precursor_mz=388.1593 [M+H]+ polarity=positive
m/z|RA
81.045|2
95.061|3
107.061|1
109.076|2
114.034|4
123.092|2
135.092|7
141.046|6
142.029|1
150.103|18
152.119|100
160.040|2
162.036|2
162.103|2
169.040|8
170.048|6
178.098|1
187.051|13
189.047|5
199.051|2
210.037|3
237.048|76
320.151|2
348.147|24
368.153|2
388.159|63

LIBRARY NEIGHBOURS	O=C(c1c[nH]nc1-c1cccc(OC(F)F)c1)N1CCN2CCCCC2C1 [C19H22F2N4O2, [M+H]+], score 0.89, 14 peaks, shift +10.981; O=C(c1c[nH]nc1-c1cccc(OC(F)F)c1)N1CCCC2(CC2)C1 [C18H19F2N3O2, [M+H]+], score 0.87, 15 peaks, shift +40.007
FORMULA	C19H19F2N5O2
PRECURSOR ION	C19H20F2N5O2+
SMILES	O=C(c1c[nH]nc1-c1cccc(OC(F)F)c1)N1CCC(c2ccn[nH]2)CC1
NAME	1-{3-[3-(difluoromethoxy)phenyl]-1H-pyrazole-4-carbonyl}-4-(1H-pyrazol-5-yl)piperidine
INSTRUMENT	Bruker timsTOF Pro 2
COLLISION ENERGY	stepped 20/40/60 eV
CCS	182.6
